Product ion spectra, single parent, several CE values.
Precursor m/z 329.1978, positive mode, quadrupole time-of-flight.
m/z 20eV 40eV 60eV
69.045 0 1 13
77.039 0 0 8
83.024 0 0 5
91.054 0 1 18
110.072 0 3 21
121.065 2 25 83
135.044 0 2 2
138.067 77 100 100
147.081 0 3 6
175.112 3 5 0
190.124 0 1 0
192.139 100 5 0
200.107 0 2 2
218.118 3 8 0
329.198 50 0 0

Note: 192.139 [C12H18NO+] is the top peak at low CE, replaced by 138.067 [C6H8N3O+] once the energy is high.
Adduct	[M+H]+
Fragments	192.139 C12H18NO+, 138.067 C6H8N3O+, 121.065 C8H9O+, 110.072 C5H8N3+, 91.054 C7H7+, 69.045 C3H5N2+
Formula	C18H24N4O2
Smiles	COc1ccc(CC2CCCN2C(=O)Nc2cc(C)nn2C)cc1
